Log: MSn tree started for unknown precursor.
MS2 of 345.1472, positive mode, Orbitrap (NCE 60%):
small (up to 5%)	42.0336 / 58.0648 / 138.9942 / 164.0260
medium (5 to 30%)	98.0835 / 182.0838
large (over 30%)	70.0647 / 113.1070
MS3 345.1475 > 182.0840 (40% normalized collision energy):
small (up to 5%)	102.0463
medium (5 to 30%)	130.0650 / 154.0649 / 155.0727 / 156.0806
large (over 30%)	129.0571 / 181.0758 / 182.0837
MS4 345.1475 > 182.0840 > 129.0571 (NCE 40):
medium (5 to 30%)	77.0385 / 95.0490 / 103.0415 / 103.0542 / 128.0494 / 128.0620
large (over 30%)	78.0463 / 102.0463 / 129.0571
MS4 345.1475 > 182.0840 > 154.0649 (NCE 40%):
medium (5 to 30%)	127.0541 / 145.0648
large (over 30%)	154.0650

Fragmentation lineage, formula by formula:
C18H22ClN4O+ -(C6H12ClN2O)-> C12H10N2+ -(C3H3N)-> C9H7N+
C18H22ClN4O+ -(C6H12ClN2O)-> C12H10N2+ -(CH2N)-> C11H8N+
Adduct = [M+H]+
Formula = C18H21ClN4O
Smiles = CN1CCN(CC(C#N)Cc2cc(-c3ccccc3Cl)on2)CC1
